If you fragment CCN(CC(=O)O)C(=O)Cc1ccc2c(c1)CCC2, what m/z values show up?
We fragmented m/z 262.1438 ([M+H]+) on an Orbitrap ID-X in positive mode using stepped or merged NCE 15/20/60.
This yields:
-----
* 104.0701 1000
* 131.0851 590
* 58.0649 329
* 91.0538 189
* 262.1441 134
* 116.0617 68
* 129.0695 46
-----
